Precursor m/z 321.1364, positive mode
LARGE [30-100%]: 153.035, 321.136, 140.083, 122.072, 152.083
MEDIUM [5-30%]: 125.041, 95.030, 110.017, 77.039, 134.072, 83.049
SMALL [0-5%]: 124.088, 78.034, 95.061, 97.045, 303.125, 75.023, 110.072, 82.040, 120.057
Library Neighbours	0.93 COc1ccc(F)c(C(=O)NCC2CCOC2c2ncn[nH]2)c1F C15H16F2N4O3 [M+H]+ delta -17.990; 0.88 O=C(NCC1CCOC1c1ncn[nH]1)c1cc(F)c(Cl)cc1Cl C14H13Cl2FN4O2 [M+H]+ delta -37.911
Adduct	[M+H]+
Formula	C15H17FN4O3
Diagnostic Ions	77.039 = phenyl
Smiles	COc1cccc(C(=O)NCC2CCOC2c2ncn[nH]2)c1F
Instrument	Bruker timsTOF Pro 2
Collision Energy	20/40/60 eV combined
Ccs	173.0
